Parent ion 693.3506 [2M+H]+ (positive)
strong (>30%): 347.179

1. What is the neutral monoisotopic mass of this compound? 346.1715
2. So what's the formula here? C19H26N2O2S
3. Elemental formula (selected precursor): C38H53N4O4S2+
4. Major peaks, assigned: 347.179 C19H27N2O2S+
5. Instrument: Bruker timsTOF Pro 2
6. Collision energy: 40 eV
7. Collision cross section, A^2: 260.4
